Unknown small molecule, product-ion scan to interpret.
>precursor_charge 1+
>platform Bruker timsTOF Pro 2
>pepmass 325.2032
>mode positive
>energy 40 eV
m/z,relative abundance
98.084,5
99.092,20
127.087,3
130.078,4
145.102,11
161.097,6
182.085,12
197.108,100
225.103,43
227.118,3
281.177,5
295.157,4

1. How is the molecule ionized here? [M+H]+
2. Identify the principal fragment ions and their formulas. 295.157 C17H19N4O+, 281.177 C17H21N4+, 227.118 C14H15N2O+, 225.103 C14H13N2O+, 197.108 C13H13N2+, 182.085 C12H10N2+, 99.092 C5H11N2+, 98.084 C5H10N2+
3. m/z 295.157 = C17H19N4O+
4. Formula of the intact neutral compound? C19H24N4O
5. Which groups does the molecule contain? tertiary amine, aniline nitrogen, nitrile, benzene ring, piperazine
6. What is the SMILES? CN1CCN(c2oc(-c3ccc(C(C)(C)C)cc3)nc2C#N)CC1
